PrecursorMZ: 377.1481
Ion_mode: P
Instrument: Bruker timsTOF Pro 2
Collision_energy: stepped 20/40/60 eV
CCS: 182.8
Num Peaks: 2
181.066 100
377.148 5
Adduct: [M+H]+
Formula: C20H19F3N2O2
Smiles: O=C(C1c2ccccc2Oc2ccccc21)N1CCN(CC(F)(F)F)CC1
